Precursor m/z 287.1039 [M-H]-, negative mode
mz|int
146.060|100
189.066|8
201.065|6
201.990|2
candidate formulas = C15H16N2O4 (+0.6 ppm), C10H17ClN6O2 (+3.6 ppm), C14H19F2O2P (+7.3 ppm), C9H21ClN2O6 (+8.2 ppm); 38 CHNOPSFCl formulas within 10 ppm
formula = C15H16N2O4
fragments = 189.066 C10H9N2O2-; 146.060 C9H8NO-
groups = carboxylic acid, amide, lactam, benzene ring, pyrrolidine
name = 1-(2-oxo-1,2,3,4-tetrahydroquinoline-6-carbonyl)pyrrolidine-3-carboxylic acid
smiles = O=C1CCc2cc(C(=O)N3CCC(C(=O)O)C3)ccc2N1
instrument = Bruker timsTOF Pro 2
collision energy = 40 eV
ccs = 180.1
